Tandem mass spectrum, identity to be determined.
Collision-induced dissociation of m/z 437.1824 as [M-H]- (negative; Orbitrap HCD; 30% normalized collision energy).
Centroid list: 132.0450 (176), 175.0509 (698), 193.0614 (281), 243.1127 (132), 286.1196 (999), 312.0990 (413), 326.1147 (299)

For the [M-H]- case the neutral comes to 437.1824 + 1.0073 = 438.1897 Da.
My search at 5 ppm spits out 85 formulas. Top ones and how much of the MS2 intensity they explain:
C18H27ClN8O3 +0.5 ppm, 100%
C13H24F2N10O5 -0.6 ppm, 100%
C17H27N8O4P +0.9 ppm, 100%
C23H26N4O5 -1.5 ppm, 100%
C16H23FN10O4 +2.1 ppm, 100%
Result: C23H26N4O5 (-1.5 ppm, RDBE 13). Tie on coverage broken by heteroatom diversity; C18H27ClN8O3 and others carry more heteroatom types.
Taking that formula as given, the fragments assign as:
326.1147 C17H16N3O4-, loss of C6H9NO
312.0990 C16H14N3O4-, loss of C7H11NO
286.1196 C15H16N3O3-, loss of C8H9NO2
175.0509 C9H7N2O2-, loss of C14H18N2O3
132.0450 C8H6NO-, loss of C15H19N3O4
Final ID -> c1ccc(CNC(=O)CCn2c(=O)c3ccccc3n(CC(=O)NC3CCCC3)c2=O)o1 | C23H26N4O5
